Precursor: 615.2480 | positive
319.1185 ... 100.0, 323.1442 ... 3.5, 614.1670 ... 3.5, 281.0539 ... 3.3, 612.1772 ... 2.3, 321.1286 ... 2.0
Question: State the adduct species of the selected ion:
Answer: [2M+Na]+
Question: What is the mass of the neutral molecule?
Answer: 296.1285
Question: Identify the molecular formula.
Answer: C13H17FN4O3
Question: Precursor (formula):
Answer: C26H34F2N8NaO6+
Question: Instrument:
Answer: Bruker timsTOF Pro 2
Question: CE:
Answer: 20 eV
